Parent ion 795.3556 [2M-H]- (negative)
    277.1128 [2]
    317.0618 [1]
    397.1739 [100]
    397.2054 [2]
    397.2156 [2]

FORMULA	C20H25F3N2O3
FRAGMENTS	397.1739 C20H24F3N2O3-
INSTRUMENT	Bruker timsTOF Pro 2
COLLISION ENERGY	60 eV
CCS	268.9
